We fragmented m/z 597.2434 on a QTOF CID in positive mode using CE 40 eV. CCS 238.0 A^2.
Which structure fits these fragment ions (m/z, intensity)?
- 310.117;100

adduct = [2M+Na]+
formula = C15H17N3O3
fragments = 310.117 C15H17N3NaO3+
